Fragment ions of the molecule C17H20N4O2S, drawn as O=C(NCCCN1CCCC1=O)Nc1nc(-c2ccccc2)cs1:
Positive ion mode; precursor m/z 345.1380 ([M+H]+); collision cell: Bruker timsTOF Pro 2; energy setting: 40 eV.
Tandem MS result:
91.055:22 98.061:144 126.092:628 135.027:81 143.118:54 177.049:79 203.028:999
Ion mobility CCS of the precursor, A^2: 181.0
